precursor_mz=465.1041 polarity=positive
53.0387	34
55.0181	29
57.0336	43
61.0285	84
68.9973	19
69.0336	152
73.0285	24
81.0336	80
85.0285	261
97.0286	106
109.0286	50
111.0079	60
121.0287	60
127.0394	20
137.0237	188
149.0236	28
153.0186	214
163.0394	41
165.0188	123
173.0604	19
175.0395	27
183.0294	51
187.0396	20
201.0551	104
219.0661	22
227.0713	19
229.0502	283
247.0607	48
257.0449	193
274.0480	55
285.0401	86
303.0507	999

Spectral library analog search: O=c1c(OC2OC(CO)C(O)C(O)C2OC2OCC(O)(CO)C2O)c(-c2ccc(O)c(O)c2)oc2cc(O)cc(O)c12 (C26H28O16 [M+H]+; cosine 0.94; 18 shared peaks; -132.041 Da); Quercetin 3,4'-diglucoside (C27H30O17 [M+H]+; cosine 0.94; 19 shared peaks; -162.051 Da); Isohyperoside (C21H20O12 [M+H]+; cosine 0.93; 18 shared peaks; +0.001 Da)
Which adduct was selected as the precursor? [M+H]+
Calc. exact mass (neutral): 464.0955
Possible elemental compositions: C33H17ClO (+0.1 ppm), C12H20ClF3N8O4S (-0.1 ppm), C16H17N8O7P (+2.2 ppm), C21H20O12 (+2.9 ppm); 202 CHNOPSFCl formulas within 5 ppm
So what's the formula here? C21H20O12
Annotate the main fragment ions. 303.0507 C15H11O7+; 257.0449 C14H9O5+; 153.0186 C7H5O4+; 85.0285 C4H5O2+; 69.0336 C4H5O+
Neutral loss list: C6H10O5 (an anhydrohexose) to 303.0507
What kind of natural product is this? Shikimates and Phenylpropanoids > Flavonoids > Flavonols
Inferred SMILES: c1(O)cc(-c2oc3cc(O)cc(O)c3c(=O)c2OC2OC(CO)C(O)C(O)C2O)ccc1O
Which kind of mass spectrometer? Orbitrap ID-X
Which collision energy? NCE 60%
